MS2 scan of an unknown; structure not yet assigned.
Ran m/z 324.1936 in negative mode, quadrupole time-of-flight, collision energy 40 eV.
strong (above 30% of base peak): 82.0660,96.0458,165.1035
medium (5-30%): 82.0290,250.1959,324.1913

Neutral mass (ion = [M-H]-): 324.1936 + 1.0073 = 325.2009 Da.
Formula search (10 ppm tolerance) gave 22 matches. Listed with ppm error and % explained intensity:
C17H23N7 -1.9 ppm, 97%
C16H27N3O4 +2.2 ppm, 100%
C14H24FN7O -5.4 ppm, 97%
C16H28ClN5 -7.5 ppm, 100%
C15H30F2NO2P +8.2 ppm, 100%
Candidates C16H27N3O4 and C16H28ClN5 share identical fragment coverage; final call C16H27N3O4 (+2.2 ppm, RDBE 5).
Main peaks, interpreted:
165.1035 C9H13N2O-, loss of C7H13NO3
96.0458 C5H6NO-, loss of C11H20N2O3
82.0660 C5H8N-, loss of C11H18N2O4
82.0290 C4H4NO-, loss of C12H22N2O3
Assign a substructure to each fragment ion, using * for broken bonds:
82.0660 *N1CCCCC1
Assigned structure O=C(CN1CCN(C2(C(=O)O)CCOC2)CC1)N1CCCCC1; molecular formula C16H27N3O4.
